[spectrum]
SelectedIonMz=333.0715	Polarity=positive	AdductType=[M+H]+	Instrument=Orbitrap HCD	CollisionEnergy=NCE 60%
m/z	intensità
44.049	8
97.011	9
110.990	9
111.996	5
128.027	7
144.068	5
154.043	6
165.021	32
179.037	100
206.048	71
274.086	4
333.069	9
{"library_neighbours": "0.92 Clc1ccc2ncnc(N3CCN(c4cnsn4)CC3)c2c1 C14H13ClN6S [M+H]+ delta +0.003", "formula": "C16H13FN2O3S", "groups": "sulfone, benzene ring, aryl fluoride", "smiles": "Cc1ccc(-c2noc(CS(=O)(=O)c3ccc(F)cc3)n2)cc1"}
